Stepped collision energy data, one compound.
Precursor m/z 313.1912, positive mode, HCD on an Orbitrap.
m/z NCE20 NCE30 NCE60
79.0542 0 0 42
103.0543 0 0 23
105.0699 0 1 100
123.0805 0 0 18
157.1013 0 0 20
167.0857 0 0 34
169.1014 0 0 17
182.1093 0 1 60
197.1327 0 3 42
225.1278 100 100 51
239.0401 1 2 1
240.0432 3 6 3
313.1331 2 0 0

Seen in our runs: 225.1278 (C16H17O+) tops the low-energy scan, 105.0699 (C8H9+) tops the high-energy scan.
1. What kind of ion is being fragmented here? [M+H]+
2. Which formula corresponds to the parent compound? C19H24N2O2
3. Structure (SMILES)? Cc1cc(C)cc(Oc2ccc(CNC(=O)C(C)N)cc2C)c1
